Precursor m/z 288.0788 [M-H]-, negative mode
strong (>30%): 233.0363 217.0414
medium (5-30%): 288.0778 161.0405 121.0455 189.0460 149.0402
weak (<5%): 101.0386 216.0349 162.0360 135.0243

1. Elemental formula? C14H12FN3O3
2. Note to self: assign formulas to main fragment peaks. 161.0405 C10H6FO-, 121.0455 C8H6F-, 101.0386 C8H5-
3. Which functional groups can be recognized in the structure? amide; benzene ring; furan; aryl fluoride
4. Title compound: N-(4-ethyl-1,2,5-oxadiazol-3-yl)-5-fluoro-3-methyl-1-benzofuran-2-carboxamide
5. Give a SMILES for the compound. CCc1nonc1NC(=O)c1oc2ccc(F)cc2c1C
6. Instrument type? Bruker timsTOF Pro 2
7. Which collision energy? stepped 20/40/60 eV
8. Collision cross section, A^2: 176.5
